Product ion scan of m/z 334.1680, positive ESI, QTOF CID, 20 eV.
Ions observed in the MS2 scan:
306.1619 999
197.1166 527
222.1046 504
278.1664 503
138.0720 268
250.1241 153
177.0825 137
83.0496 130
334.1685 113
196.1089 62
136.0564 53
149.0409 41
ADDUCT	[M+H]+
FORMULA	C16H20FN5O2
SMILES	Cc1nnnn1C(Cc1cccc(F)c1)C(=O)NCC1CCOC1
